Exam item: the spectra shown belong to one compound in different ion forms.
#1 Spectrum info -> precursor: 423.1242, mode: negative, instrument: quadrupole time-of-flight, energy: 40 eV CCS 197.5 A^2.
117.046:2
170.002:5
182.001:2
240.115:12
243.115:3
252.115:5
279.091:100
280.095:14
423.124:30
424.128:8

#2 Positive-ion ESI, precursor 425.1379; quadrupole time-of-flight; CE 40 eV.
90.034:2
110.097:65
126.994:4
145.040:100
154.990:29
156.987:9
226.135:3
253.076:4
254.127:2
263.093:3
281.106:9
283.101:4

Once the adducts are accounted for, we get 424.1315 from 423.1242 as [M-H]-; 424.1306 from 425.1379 as [M+H]+.
{"formula": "C22H21ClN4O3", "fragments": "from the [M+H]+ precursor, 281.106 C14H18ClN2O2+, 154.990 C7H4ClO2+, 145.040 C8H5N2O+, 126.994 C6H4ClO+, 110.097 C7H12N+", "smiles": "c12ccccc1[nH]nc2C(=O)N1CCCC2C1CCN2C(=O)c1cc(O)cc(Cl)c1", "name": "rac-3-[(3aR,7aR)-4-(1H-indazole-3-carbonyl)-octahydro-1H-pyrrolo[3,2-b]pyridine-1-carbonyl]-5-chlorophenol"}
